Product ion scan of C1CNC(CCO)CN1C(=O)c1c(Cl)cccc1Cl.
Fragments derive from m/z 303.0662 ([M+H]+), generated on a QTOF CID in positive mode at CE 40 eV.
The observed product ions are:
144.9614,83|172.9561,1000|215.9987,51
